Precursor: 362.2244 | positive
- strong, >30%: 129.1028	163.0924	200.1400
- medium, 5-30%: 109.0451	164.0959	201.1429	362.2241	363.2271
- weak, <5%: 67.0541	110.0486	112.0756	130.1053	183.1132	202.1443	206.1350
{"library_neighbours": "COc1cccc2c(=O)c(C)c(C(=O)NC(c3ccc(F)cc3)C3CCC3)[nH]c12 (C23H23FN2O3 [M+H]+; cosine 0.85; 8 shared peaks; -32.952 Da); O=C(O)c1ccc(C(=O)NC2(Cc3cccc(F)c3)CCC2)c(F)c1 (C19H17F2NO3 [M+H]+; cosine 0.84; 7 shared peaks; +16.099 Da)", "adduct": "[M+H]+", "formula": "C20H28FN3O2", "groups": "amide, secondary amine, benzene ring, piperidine, aryl fluoride", "smiles": "CC(NC(c1ccc(F)cc1)C1CCC1)C(=O)N1CCCC(C(N)=O)C1", "name": "1-(2-{[cyclobutyl(4-fluorophenyl)methyl]amino}propanoyl)piperidine-3-carboxamide", "instrument": "Bruker timsTOF Pro 2", "collision_energy": "20 eV", "ccs": "185.2"}
